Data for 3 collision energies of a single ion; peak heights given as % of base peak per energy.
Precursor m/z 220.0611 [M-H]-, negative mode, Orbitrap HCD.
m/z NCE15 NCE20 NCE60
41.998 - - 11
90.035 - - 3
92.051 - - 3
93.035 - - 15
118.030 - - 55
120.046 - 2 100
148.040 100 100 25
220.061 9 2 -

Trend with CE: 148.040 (C8H6NO2-) dominant early, 120.046 (C7H6NO-) dominant late.
FRAGMENTS	148.040 C8H6NO2-; 120.046 C7H6NO-; 118.030 C7H4NO-; 93.035 C6H5O-; 41.998 CNO-
FORMULA	C11H11NO4
SMILES	O=C(O)CCN1C(=O)COc2ccccc21
